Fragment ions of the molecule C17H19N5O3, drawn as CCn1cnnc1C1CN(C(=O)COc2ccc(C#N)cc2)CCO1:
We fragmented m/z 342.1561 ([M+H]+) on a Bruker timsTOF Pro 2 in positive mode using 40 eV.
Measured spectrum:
96.056:13
98.035:23
98.061:17
98.072:22
99.068:40
124.087:24
126.067:100
127.066:20
132.045:31
140.083:13
151.098:21
165.114:12
183.125:31
195.125:12
223.119:24
245.092:33
